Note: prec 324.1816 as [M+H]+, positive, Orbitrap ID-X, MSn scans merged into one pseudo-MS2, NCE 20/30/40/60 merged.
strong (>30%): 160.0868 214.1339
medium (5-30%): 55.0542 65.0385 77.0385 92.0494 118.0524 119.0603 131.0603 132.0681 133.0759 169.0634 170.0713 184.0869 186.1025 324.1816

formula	C18H21N5O
smiles	Cc1ccc(OCC2CCN(c3nc4ccccc4n3C)C2)nn1
